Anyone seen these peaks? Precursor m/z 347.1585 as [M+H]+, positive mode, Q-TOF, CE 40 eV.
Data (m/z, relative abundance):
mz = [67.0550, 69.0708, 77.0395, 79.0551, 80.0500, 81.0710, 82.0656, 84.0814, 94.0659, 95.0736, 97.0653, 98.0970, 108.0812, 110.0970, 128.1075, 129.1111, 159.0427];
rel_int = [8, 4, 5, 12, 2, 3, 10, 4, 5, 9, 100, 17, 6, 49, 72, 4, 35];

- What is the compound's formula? C16H21F3N2O3
- Putative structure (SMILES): CN(CC1(O)CCOCC1)C(=O)NCc1ccc(C(F)(F)F)cc1
